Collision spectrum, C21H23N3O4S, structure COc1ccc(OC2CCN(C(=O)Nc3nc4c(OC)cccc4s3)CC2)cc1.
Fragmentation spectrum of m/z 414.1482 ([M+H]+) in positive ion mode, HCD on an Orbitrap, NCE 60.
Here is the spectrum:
207.0225	100
191.9989	86
84.0808	57
67.0542	27
95.0491	22
137.0598	21
109.0648	18
163.0755	18
